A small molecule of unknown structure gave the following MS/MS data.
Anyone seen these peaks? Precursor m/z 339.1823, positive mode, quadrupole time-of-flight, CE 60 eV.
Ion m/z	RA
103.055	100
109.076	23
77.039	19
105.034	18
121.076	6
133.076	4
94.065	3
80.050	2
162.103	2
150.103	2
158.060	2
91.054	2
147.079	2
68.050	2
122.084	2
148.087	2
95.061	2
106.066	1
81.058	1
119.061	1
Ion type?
[M+H]+
What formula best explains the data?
C19H22N4O2
Canonical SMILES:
Cc1nn(C)cc1C1OCCC1NCc1ncc(-c2ccccc2)o1
